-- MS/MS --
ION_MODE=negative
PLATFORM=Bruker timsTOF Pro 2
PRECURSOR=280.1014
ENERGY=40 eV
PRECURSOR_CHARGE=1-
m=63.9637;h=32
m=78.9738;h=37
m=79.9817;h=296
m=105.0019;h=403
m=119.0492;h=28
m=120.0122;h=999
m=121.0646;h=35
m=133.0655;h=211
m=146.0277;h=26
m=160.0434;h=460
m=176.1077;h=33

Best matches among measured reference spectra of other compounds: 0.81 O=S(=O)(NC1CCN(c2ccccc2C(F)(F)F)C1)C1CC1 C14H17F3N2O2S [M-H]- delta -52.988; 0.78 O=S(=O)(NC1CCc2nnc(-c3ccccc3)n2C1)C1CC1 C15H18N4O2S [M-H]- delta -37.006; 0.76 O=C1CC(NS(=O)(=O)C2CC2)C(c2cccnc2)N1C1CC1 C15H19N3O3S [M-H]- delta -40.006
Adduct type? [M-H]-
Assigned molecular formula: C14H19NO3S
Connectivity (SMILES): CC(NS(=O)(=O)C1CC1)C1Oc2ccccc2C1C
